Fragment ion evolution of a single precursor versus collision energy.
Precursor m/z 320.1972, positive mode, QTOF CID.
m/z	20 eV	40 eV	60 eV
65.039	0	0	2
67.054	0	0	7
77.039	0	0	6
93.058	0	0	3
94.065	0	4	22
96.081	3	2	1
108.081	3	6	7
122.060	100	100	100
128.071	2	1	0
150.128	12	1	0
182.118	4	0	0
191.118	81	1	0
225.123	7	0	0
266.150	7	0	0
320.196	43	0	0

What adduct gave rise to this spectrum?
[M+H]+
Determine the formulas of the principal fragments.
191.118 C11H15N2O+; 150.128 C10H16N+; 122.060 C7H8NO+; 94.065 C6H8N+
Formula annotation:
C17H25N3O3
Structure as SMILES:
Cc1ccc(C(=O)NC2CC(N(CC(=O)O)CC3CC3)C2)n1C
Name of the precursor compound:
2-[(cyclopropylmethyl)[3-(1,5-dimethyl-1H-pyrrole-2-amido)cyclobutyl]amino]acetic acid
